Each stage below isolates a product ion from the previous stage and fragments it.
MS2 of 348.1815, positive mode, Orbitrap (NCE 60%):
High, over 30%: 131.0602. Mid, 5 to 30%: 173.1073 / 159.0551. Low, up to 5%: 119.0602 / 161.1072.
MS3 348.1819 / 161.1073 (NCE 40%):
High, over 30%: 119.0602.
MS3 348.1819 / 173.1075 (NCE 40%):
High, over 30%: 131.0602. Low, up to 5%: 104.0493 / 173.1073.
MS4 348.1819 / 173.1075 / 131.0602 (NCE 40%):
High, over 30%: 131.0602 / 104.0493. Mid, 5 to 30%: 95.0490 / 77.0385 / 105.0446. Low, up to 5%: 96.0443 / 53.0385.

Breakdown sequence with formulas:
C20H22N5O+, minus C10H9N3O gives C10H13N2+
C20H22N5O+, minus C9H9N3O gives C11H13N2+, minus C3H6 gives C8H7N2+
Question: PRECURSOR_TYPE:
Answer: [M+H]+
Question: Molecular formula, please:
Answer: C20H21N5O
Question: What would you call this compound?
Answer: 1-METHYL-N-{[1-(PROPAN-2-YL)-1H-1,3-BENZODIAZOL-5-YL]METHYL}-1H-INDAZOLE-3-CARBOXAMIDE
Question: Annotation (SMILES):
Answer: CC(C)n1cnc2cc(CNC(=O)c3nn(C)c4ccccc34)ccc21
